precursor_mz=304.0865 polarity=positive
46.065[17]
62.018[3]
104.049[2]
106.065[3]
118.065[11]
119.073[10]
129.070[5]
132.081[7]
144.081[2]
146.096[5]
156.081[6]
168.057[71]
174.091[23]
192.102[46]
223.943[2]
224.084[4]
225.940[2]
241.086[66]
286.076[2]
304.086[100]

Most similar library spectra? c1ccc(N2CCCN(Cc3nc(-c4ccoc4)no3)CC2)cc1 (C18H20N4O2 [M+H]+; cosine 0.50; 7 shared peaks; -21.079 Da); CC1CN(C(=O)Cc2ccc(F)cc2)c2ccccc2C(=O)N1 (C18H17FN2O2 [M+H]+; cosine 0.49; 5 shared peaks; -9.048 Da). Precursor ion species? [M+H]+. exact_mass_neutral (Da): 303.0793. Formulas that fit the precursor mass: C14H19Cl2NO2 (-0.2 ppm), C8H16F2N3O5P (-1.1 ppm), C8H16F3N5S2 (-2.3 ppm), C11H15FN3O4P (+2.6 ppm), C7H16Cl2FN7O (+4.9 ppm); 24 CHNOPSFCl formulas within 5 ppm. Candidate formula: C14H19Cl2NO2. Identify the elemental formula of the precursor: C14H20Cl2NO2+. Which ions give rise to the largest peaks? 241.086 C12H16ClNO2+; 192.102 C11H14NO2+; 174.091 C11H12NO+; 168.057 C9H11ClN+; 118.065 C8H8N+. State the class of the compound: Nitrogen mustard compounds. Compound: chlorambucil. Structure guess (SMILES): O=C(O)CCCc1ccc(N(CCCl)CCCl)cc1. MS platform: Orbitrap ID-X. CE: merged NCE 20/30/60.
